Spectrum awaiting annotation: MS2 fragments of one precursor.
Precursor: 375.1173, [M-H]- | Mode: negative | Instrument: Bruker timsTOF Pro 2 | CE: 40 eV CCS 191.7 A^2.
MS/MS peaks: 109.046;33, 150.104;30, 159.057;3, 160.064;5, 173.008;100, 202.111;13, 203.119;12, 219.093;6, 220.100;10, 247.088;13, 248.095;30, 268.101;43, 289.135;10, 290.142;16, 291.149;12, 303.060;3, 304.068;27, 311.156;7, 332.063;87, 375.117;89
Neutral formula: C19H21FN2O3S
Best-matching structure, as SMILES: CCCN1C(=O)CCc2cc(NS(=O)(=O)c3c(C)cccc3F)ccc21
